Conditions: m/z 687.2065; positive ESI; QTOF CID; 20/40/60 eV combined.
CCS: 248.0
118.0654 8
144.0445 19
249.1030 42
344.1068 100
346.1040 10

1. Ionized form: [2M+H]+
2. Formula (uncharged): C17H17N3O3S
3. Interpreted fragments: 249.1030 C16H13N2O+; 144.0445 C9H6NO+; 118.0654 C8H8N+
4. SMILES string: CNS(=O)(=O)c1cc(NC(=O)c2ccc3[nH]ccc3c2)ccc1C
5. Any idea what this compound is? N-[4-methyl-3-(methylsulfamoyl)phenyl]-1H-indole-5-carboxamide
